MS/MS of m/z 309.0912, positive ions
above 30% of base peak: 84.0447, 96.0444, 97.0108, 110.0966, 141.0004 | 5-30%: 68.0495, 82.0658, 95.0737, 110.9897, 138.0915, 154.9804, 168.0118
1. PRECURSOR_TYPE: [M+H]+
2. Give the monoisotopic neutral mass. 308.0831
3. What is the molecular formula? C14H16N2O4S
4. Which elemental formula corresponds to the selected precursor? C14H17N2O4S+
5. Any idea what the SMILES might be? CC1CC1N1CC(NC(=O)c2ccc(C(=O)O)s2)CC1=O
6. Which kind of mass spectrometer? Bruker timsTOF Pro 2
7. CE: 60 eV
